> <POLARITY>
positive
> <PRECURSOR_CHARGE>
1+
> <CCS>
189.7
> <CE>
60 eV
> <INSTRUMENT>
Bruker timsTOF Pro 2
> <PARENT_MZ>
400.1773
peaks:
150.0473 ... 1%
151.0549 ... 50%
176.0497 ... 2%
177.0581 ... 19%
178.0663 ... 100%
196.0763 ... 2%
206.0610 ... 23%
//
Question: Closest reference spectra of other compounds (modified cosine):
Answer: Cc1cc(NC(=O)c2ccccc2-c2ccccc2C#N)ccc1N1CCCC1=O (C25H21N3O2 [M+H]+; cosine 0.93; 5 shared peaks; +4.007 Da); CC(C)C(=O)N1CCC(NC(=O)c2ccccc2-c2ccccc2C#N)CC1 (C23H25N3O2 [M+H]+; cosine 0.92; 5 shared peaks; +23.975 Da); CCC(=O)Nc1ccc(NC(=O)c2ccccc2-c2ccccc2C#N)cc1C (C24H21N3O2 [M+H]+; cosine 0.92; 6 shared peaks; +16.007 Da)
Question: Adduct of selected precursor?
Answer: [M+H]+
Question: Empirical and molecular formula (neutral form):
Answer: C23H21N5O2
Question: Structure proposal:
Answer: N#Cc1ccccc1-c1ccccc1C(=O)N1CCCC(c2n[nH]cc2C(N)=O)C1
